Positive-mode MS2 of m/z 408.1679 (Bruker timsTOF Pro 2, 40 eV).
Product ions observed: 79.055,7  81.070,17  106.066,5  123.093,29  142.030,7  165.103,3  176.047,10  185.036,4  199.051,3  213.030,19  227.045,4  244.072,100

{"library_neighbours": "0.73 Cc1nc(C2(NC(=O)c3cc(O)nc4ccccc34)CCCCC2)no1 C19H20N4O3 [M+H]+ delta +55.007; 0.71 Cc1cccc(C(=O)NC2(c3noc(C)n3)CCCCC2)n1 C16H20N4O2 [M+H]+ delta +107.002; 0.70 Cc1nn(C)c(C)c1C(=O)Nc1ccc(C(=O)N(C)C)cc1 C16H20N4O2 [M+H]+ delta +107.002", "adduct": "[M+H]+", "formula": "C21H21N5O4", "smiles": "C1CCCCC1(NC(=O)c1cc(-c2ccco2)nc2onc(C)c12)c1noc(C)n1"}
